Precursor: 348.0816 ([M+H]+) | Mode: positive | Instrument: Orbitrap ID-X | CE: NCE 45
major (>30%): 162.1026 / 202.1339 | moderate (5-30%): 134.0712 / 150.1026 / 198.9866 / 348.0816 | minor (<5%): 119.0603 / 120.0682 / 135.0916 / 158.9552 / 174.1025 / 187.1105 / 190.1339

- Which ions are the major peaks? 202.1339 C12H16N3+; 198.9866 C7H8BrN2+; 162.1026 C9H12N3+; 150.1026 C8H12N3+; 134.0712 C7H8N3+
- Deduce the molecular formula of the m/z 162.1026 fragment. C9H12N3+
- What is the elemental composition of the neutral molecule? C15H18BrN5
- double_bond_equivalents: 9
- Enter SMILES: Brc1cnn(CC2CN(c3ncnc4c3CCCC4)C2)c1
